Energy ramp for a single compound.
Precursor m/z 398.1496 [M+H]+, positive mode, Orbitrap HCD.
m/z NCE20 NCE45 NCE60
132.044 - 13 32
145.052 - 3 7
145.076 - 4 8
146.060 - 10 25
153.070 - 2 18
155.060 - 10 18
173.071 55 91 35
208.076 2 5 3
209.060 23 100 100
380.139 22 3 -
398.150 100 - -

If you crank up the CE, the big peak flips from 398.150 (C24H20N3O3+) to 209.060 (C14H9O2+).
{"fragments": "380.139 C24H18N3O2+, 209.060 C14H9O2+, 173.071 C10H9N2O+, 155.060 C10H7N2+, 153.070 C12H9+, 146.060 C9H8NO+, 132.044 C8H6NO+", "formula": "C24H19N3O3", "smiles": "Cn1nc(CNC(=O)c2ccccc2C(=O)c2ccccc2)c2ccccc2c1=O"}
